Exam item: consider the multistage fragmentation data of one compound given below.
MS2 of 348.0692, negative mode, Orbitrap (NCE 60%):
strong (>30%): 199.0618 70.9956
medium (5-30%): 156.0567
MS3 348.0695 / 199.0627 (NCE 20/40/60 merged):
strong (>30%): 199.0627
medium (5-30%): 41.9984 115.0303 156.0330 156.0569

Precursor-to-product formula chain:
C15H15ClN5OS-, minus C5H8ClNS gives C10H7N4O-
Determine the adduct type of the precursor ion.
[M+Cl]-
What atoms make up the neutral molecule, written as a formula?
C15H15N5OS
Identify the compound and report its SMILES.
Cc1nc(-c2cccc(NC(=O)c3sc(C)nc3C)c2)n[nH]1
